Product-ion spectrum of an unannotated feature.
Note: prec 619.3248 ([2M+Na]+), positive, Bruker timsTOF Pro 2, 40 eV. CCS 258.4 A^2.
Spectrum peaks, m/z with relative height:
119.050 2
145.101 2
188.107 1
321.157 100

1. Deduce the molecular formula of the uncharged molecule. C18H22N2O2
2. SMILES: Cc1cccc(C2CCCN2C(=O)c2cc(C(C)C)on2)c1
